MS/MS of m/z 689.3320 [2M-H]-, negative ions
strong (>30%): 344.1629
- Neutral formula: C18H23N3O4
- Main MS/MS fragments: 344.1629 C18H22N3O4-
- Instrument: Bruker timsTOF Pro 2
- Energy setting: 20 eV
- CCS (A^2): 247.9
